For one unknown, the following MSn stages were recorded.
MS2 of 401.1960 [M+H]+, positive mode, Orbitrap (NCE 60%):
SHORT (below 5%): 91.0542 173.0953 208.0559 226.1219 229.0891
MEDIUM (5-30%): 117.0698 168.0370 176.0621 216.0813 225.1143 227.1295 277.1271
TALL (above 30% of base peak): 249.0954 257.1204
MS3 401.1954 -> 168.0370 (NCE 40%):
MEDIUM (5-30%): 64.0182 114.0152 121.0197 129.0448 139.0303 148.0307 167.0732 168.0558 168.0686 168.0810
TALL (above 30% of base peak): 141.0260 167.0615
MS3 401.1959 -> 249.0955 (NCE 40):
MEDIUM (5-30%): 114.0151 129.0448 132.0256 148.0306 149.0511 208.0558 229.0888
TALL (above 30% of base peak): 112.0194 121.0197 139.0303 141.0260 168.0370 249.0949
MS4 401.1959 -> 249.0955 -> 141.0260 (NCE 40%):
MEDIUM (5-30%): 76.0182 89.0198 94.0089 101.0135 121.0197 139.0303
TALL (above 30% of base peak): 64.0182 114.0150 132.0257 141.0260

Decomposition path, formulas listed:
C22H24F3N4+ -(C15H20FN)-> C7H4F2N3+
C22H24F3N4+ -(C10H13F)-> C12H11F2N4+
1. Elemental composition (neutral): C22H23F3N4
2. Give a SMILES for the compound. FC(F)(F)c1c(N2CCC(c3ccccc3)CC2)ccn2c(CC3CC3)nnc12
